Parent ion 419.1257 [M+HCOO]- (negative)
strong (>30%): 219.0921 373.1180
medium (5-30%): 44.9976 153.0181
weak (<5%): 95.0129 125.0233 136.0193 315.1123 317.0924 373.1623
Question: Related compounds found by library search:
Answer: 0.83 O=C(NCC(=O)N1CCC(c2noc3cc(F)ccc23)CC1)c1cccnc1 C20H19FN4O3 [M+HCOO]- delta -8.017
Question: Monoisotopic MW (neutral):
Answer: 374.1278
Question: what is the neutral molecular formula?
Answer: C19H19FN2O5
Question: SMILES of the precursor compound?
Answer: c1(CN2CCC(c3noc4cc(F)ccc34)CC2)oc(CO)cc(=O)c1O
Question: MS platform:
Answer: Orbitrap ID-X
Question: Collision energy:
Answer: NCE 20%
